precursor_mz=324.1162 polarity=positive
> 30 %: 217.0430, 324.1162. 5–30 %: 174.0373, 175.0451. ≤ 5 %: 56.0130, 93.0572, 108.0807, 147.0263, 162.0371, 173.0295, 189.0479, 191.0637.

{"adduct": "[M+H]+", "neutral_mass": "323.1092", "formula": "C18H17N3OS", "precursor_ion": "C18H18N3OS+", "smiles": "Cc1cccc(NC(=O)NCc2cncc(-c3ccsc3)c2)c1", "instrument": "Orbitrap ID-X", "collision_energy": "NCE 15/20/60 merged"}
